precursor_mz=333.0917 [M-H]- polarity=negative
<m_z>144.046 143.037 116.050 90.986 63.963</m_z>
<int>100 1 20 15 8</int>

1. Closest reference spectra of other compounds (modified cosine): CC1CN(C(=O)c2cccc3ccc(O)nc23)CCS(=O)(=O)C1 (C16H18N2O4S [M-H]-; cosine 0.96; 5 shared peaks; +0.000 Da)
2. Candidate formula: C16H18N2O4S
3. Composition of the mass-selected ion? C16H17N2O4S-
4. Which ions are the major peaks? 144.046 C9H6NO-, 116.050 C8H6N-, 90.986 C2H3O2S-, 63.963 O2S-
5. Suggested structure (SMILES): CC1CCS(=O)(=O)CCN1C(=O)c1cccc2ccc(O)nc12
6. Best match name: 4-(2-hydroxyquinoline-8-carbonyl)-5-methyl-1lambda6,4-thiazepane-1,1-dione
7. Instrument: Bruker timsTOF Pro 2
8. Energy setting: 60 eV
9. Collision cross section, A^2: 171.3
